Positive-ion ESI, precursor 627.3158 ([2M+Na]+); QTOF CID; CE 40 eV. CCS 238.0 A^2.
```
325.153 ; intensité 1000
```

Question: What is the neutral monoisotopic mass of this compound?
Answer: 302.1630
Question: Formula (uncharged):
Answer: C17H22N2O3
